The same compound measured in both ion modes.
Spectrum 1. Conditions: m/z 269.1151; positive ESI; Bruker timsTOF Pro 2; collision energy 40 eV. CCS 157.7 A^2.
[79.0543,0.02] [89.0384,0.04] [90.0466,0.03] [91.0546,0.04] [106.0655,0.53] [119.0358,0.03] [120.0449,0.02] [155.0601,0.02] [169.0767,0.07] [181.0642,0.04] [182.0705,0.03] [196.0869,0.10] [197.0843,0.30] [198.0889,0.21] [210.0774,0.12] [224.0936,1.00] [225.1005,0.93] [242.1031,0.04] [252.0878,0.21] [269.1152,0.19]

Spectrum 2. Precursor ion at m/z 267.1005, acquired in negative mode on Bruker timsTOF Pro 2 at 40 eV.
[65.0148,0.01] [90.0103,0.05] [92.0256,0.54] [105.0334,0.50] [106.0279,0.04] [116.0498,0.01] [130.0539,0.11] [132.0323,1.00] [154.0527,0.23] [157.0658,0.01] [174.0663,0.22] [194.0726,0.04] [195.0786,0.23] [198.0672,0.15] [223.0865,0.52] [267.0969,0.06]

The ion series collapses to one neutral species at 268.1078 from 269.1151 as [M+H]+; 268.1078 from 267.1005 as [M-H]-.
Identify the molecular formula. C13H12N6O
Interpreted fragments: from the [M+H]+ precursor, 252.0878 C13H10N5O+; 225.1005 C12H11N5+; 224.0936 C12H10N5+; 210.0774 C11H8N5+; 106.0655 C7H8N+
Deduced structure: NC(=O)Cc1ccc(Nc2ncnc3[nH]ncc23)cc1
What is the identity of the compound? 2-[4-({1H-pyrazolo[3,4-d]pyrimidin-4-yl}amino)phenyl]acetamide
